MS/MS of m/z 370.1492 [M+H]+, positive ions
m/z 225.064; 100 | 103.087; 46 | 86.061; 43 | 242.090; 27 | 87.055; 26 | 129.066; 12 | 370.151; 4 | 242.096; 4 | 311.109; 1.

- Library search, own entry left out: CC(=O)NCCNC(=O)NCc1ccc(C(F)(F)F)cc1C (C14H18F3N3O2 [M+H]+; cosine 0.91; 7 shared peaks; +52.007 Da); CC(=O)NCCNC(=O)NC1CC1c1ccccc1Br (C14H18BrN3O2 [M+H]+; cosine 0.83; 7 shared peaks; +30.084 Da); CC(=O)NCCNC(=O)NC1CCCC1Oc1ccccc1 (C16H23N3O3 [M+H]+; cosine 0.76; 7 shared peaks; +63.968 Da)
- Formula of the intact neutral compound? C16H18F3N5O2
- Loss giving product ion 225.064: C5H11N3O2
- Give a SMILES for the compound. CC(=O)NCCNC(=O)NCc1ccc(-n2ccc(C(F)(F)F)n2)cc1
- Instrument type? Bruker timsTOF Pro 2
- Energy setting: 20 eV
- Collision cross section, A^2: 173.4
